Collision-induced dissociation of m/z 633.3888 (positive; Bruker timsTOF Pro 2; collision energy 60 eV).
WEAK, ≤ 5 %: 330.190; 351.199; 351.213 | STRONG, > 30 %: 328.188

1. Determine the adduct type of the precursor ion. [2M+Na]+
2. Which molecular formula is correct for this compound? C18H27NO3
3. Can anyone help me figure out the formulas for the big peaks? 328.188 C18H27NNaO3+
